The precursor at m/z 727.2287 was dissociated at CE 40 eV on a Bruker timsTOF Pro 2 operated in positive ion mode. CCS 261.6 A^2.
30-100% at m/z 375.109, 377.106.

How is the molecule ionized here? [2M+Na]+
Neutral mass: 352.1190
So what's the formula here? C17H21ClN2O4
